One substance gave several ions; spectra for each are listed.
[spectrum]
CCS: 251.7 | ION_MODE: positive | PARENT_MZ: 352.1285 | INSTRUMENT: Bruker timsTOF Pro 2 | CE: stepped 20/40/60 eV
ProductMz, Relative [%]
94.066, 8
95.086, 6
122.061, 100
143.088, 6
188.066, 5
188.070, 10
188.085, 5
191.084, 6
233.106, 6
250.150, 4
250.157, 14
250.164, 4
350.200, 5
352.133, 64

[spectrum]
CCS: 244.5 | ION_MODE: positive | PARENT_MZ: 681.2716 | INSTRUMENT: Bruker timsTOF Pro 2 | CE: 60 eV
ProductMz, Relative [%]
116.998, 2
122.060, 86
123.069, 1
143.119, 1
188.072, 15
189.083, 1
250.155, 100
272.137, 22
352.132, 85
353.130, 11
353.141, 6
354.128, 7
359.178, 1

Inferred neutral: 329.1393 from 352.1285 as [M+Na]+, 329.1412 from 681.2716 as [2M+Na]+
FORMULA	C14H23N3O4S
FRAGMENTS	from the [M+Na]+ precursor, 250.157 C13H20N3O2+; 191.084 C7H15N2O2S+; 122.061 C7H8NO+; 94.066 C6H8N+
SMILES	CCN(C(=O)NCc1ccc(OC)nc1)C(C)CS(C)(=O)=O
